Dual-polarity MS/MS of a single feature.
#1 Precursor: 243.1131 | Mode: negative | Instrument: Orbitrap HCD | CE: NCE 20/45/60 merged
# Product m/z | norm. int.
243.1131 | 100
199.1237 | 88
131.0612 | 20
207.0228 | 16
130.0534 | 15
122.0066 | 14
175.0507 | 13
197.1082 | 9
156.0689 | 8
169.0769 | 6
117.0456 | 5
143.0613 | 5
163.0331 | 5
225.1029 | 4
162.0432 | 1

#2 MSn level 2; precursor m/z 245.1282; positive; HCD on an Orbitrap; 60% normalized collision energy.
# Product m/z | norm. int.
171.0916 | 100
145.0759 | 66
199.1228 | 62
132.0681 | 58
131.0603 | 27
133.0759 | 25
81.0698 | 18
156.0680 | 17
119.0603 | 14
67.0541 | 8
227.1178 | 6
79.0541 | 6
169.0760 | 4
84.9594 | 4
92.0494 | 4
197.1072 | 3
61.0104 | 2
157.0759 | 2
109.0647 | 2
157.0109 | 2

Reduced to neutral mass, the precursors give 244.1204 from 243.1131 as [M-H]-; 244.1209 from 245.1282 as [M+H]+.
Which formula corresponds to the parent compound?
C14H16N2O2
Formula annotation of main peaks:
from the [M-H]- precursor, 199.1237 C13H15N2-; 197.1082 C13H13N2-; 156.0689 C10H8N2-; 131.0612 C8H7N2-; 130.0534 C8H6N2-
Tentative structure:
O=C(O)C1CCCCC1c1nc2ccccc2[nH]1
